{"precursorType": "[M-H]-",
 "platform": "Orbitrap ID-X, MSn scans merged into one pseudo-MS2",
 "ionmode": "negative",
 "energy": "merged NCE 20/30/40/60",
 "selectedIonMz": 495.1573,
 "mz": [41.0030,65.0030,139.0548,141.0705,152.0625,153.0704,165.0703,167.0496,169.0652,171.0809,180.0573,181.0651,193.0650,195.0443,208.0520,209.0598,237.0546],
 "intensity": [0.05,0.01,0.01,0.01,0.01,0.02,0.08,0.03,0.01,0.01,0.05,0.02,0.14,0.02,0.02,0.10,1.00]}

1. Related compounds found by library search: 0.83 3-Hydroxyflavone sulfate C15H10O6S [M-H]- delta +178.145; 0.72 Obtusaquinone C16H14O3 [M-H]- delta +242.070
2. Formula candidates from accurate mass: C13H24F4N8O8 (-1.5 ppm), C29H24N2O6 (+2.3 ppm), C24H25ClN6O4 (+4.0 ppm), C22H27ClF2N6OS (+4.5 ppm); 201 CHNOPSFCl formulas within 5 ppm
3. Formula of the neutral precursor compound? C29H24N2O6
4. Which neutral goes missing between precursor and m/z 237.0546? C14H14N2O3
5. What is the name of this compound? EiM07-19711
6. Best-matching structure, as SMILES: CC(Oc1ccc2c(-c3ccccc3)cc(=O)oc2c1)C(=O)NC(Cc1c[nH]c2ccccc12)C(=O)O
